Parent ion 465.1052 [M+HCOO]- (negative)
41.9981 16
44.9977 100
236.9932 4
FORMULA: C21H22ClFN2O2S
PRECURSOR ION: C22H23ClFN2O4S-
DIAGNOSTIC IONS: 41.9981 = cyanate
NAME: 2-[(4-chlorophenyl)sulfanyl]-N-(4-acetamidocyclohexyl)-6-fluorobenzamide
SMILES: CC(=O)NC1CCC(NC(=O)c2c(F)cccc2Sc2ccc(Cl)cc2)CC1
INSTRUMENT: Orbitrap ID-X
COLLISION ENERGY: NCE 60
